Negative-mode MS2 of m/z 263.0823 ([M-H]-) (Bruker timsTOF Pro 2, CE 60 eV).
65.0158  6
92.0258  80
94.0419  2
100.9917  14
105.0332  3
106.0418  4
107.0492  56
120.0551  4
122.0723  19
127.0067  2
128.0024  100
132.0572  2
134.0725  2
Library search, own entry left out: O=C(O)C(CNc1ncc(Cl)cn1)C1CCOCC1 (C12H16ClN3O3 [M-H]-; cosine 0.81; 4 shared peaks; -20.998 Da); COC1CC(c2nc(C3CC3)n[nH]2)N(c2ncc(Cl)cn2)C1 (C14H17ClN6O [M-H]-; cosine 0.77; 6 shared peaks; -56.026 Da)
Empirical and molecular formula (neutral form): C11H13ClN6
What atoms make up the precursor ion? C11H12ClN6-
Which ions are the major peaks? 128.0024 C4H3ClN3-, 122.0723 C6H8N3-, 120.0551 C6H6N3-, 107.0492 C5H5N3-, 106.0418 C5H4N3-, 92.0258 C4H2N3-
Which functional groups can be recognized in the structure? piperidine; pyrimidine; aryl chloride
SMILES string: C1CN(c2ncc(Cl)cn2)CCC1c1nnc[nH]1
